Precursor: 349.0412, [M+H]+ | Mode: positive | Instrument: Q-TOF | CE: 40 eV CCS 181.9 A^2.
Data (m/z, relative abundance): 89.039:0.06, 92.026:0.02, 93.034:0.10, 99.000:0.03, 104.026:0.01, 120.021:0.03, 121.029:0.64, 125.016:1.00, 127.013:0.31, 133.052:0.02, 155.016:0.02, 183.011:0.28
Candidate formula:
C16H13ClN2O3S
Proposed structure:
CS(=O)(=O)c1ccc(-c2nc(Cc3ccccc3Cl)no2)cc1
